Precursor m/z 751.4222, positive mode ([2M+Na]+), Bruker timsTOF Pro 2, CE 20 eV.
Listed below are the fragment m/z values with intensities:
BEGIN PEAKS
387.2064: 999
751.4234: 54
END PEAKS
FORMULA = C20H29FN2O3
